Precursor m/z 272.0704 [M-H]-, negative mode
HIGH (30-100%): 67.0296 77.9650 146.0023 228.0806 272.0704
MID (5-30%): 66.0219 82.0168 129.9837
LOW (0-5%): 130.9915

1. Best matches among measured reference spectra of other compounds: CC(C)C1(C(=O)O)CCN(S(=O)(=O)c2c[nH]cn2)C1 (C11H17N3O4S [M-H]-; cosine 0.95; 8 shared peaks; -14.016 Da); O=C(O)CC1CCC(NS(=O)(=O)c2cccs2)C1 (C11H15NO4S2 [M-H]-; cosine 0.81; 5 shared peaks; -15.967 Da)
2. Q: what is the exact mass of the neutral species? 273.0783
3. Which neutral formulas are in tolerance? C13H11F4NO (0.0 ppm), C7H13F2N3O6 (+1.6 ppm), C13H12ClN5 (-1.6 ppm), C10H15N3O4S (-2.4 ppm), C11H16FN3S2 (+2.6 ppm); 18 CHNOPSFCl formulas within 5 ppm
4. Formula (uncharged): C10H15N3O4S
5. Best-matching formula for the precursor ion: C10H14N3O4S-
6. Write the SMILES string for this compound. CCC1(C(=O)O)CCN(S(=O)(=O)c2cnc[nH]2)C1
7. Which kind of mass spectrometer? Orbitrap ID-X
8. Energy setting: NCE 20/30/60 merged
